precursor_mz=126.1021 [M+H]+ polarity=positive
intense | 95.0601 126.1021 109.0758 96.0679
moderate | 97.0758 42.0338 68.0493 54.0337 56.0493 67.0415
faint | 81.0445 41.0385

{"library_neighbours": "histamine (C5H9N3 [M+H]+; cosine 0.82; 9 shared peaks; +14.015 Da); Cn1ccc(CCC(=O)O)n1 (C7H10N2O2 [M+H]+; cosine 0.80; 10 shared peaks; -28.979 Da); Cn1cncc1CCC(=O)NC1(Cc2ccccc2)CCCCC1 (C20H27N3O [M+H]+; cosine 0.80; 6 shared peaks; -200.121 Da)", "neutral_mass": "125.0953", "formula": "C6H11N3", "precursor_ion": "C6H12N3+", "fragments": "109.0758 C6H9N2+, 97.0758 C5H9N2+, 96.0679 C5H8N2+, 95.0601 C5H7N2+, 42.0338 C2H4N+", "name": "3-Methylhistamine", "smiles": "Cn1cncc1CCN", "instrument": "Orbitrap ID-X, MSn scans merged into one pseudo-MS2", "collision_energy": "NCE 20/40/45/60 merged"}
